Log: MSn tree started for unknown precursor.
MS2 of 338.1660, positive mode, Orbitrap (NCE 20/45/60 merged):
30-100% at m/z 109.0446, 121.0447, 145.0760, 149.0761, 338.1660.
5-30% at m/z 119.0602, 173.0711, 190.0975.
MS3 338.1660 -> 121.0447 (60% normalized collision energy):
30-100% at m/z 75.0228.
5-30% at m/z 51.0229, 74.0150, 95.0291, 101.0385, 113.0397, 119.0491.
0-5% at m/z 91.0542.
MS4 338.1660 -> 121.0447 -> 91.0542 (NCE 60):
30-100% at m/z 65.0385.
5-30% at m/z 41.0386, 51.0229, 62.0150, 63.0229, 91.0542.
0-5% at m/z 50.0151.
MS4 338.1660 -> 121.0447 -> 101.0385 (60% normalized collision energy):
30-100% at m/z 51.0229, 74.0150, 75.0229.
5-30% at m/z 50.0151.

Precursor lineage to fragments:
C20H21FN3O+ -(C12H15N3O)-> C8H6F+ -(FH)-> C8H5+
- Give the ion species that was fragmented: [M+H]+
- Provide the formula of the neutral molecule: C20H20FN3O
- Connectivity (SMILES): Cc1cccn2c(CC(=O)NCC3(c4ccc(F)cc4)CC3)cnc12
